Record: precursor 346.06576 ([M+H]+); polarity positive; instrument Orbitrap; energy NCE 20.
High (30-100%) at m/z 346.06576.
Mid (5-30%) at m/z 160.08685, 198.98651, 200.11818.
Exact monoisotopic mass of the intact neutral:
345.0589
Precursor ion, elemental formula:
C15H17BrN5+
Peak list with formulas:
200.11818 C12H14N3+, 198.98651 C7H8BrN2+, 160.08685 C9H10N3+
m/z 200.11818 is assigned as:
C12H14N3+
Identify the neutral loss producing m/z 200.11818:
C3H3BrN2
Which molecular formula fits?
C15H16BrN5
What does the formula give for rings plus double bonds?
10
Functional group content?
nitrile; pyridine; pyrazole; aryl bromide
Proposed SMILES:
Cc1cc(C)c(C#N)c(N2CC(Cn3cc(Br)cn3)C2)n1
